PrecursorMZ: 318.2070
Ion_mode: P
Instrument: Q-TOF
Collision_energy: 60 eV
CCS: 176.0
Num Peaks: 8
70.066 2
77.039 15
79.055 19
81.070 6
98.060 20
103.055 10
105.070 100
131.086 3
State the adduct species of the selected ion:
[M+H]+
Which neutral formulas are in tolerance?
C12H27N7OS (-0.2 ppm), C19H27NO3 (+2.0 ppm), C16H31NO3S (-8.6 ppm), C14H25F2N5O (-9.4 ppm); 13 CHNOPSFCl formulas within 10 ppm
Molecular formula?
C19H27NO3
Any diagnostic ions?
77.039 = phenyl
Report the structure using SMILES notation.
C1(O)(C(=O)NCC2(c3cccc(C)c3)CCCC2)CCOCC1
